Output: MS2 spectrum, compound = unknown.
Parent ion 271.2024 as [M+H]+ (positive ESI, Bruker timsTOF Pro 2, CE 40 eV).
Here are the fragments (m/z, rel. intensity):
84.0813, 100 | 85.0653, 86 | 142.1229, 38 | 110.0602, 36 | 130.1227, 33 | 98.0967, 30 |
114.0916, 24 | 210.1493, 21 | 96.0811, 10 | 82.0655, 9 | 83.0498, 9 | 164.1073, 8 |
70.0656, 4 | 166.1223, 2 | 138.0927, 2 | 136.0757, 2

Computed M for [M+H]+: 271.2024 - 1.0073 = 270.1951
10 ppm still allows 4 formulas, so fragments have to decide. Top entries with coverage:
C14H26N2O3 +2.9 ppm, 94%
C12H23FN6 -6.3 ppm, 37%
C7H23FN8O2 +8.6 ppm, 16%
The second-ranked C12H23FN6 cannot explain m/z 210.1493, whereas C14H26N2O3 assigns it as C12H20NO2+.
Final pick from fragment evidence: C14H26N2O3, at +2.9 ppm, RDBE 3.
Formulas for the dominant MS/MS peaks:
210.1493 C12H20NO2+, loss of C2H7NO
142.1229 C8H16NO+, loss of C6H11NO2
130.1227 C7H16NO+, loss of C7H11NO2
114.0916 C6H12NO+, loss of C8H15NO2
110.0602 C6H8NO+, loss of C8H19NO2
98.0967 C6H12N+, loss of C8H15NO3
96.0811 C6H10N+, loss of C8H17NO3
85.0653 C5H9O+, loss of C9H18N2O2
84.0813 C5H10N+, loss of C9H17NO3; tetrahydropyridinium (piperidine type)
Parts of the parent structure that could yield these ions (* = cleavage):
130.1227 *N1CCCC(OCC)C1
114.0916 *C1(OC)CCNCC1
Our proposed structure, CCOC1CCCN(C(=O)C2(OC)CCNCC2)C1, matches the formula C14H26N2O3.
